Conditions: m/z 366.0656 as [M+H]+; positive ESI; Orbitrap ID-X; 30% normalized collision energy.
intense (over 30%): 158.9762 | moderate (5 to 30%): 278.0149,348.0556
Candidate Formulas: C18H17Cl2NO3 (-0.6 ppm), C11H18F3NO5S2 (+1.3 ppm), C18H12N3O4P (+4.9 ppm), C11H22Cl2FN3OS2 (+4.9 ppm); 63 CHNOPSFCl formulas within 5 ppm
Formula: C18H17Cl2NO3
Fragments: 348.0556 C18H16Cl2NO2+; 158.9762 C7H5Cl2+
Smiles: CC(C)C(=O)Nc1cccc(C(=O)OCc2ccc(Cl)c(Cl)c2)c1
